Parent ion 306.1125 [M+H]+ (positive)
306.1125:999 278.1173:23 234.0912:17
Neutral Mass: 305.1052
Candidate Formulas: C19H15NO3 (+0.1 ppm), C7H15F4N7S (+2.1 ppm), C14H18F3NOS (-2.9 ppm); 24 CHNOPSFCl formulas within 5 ppm
Formula: C19H15NO3
Groups: carboxylic acid, benzene ring, pyridine, furan
Smiles: O=C(O)c1c2c(nc3ccccc13)C(=Cc1ccco1)CCC2
Instrument: Orbitrap ID-X
Collision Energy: NCE 20%
